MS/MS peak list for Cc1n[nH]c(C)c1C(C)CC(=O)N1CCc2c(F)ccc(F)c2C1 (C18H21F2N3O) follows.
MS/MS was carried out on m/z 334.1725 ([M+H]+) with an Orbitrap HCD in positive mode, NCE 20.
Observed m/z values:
- DOMINANT, 30-100%: 123.0916 [C7H11N2+] 165.1023 [C9H13N2O+] 334.1725 [C18H22F2N3O+]
- INTERMEDIATE, 5-30%: 170.0777 [C9H10F2N+]
